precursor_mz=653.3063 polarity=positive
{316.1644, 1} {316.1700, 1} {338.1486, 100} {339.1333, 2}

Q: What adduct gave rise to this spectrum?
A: [2M+Na]+
Q: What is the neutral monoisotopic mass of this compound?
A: 315.1583
Q: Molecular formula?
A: C17H21N3O3
Q: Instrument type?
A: Bruker timsTOF Pro 2
Q: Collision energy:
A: 20/40/60 eV combined
Q: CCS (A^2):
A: 238.1
